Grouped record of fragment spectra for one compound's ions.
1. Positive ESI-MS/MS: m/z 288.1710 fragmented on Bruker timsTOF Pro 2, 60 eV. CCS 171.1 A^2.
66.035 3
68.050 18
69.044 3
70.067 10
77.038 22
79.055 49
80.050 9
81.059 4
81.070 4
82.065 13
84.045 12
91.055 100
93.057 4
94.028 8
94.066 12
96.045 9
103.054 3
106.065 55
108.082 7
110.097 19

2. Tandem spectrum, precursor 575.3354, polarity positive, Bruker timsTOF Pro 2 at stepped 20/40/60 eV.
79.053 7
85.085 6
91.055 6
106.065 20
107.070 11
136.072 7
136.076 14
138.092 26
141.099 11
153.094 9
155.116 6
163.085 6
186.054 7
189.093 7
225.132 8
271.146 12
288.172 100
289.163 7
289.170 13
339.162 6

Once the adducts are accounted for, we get 287.1637 from 288.1710 as [M+H]+, 287.1641 from 575.3354 as [2M+H]+.
formula	C16H21N3O2
fragments	from the [2M+H]+ precursor, 288.172 C16H22N3O2+, 271.146 C16H19N2O2+, 138.092 C8H12NO+, 136.076 C8H10NO+, 106.065 C7H8N+
smiles	CC1CC1N1CC(NC(=O)C(N)c2ccccc2)CC1=O
